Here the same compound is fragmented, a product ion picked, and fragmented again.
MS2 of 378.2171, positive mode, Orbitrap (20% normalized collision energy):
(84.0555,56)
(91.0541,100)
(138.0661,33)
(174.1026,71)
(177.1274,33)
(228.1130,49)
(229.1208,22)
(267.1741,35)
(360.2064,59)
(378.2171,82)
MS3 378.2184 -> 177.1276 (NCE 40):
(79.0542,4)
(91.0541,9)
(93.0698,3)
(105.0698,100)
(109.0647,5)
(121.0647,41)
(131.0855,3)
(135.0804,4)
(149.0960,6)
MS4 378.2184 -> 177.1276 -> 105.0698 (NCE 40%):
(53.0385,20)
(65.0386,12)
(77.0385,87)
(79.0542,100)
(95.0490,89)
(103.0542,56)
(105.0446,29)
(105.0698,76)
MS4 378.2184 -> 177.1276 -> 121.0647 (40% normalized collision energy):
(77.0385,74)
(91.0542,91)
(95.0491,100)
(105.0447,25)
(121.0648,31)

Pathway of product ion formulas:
C23H28N3O2+ -(C11H11N3O)-> C12H17O+ -(C4H8O)-> C8H9+
C23H28N3O2+ -(C11H11N3O)-> C12H17O+ -(C4H8)-> C8H9O+
Ion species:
[M+H]+
Which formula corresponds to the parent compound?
C23H27N3O2
Structure, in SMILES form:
Cc1ccc(C(C)C)c(OC(C)C(=O)Nc2ccnn2Cc2ccccc2)c1
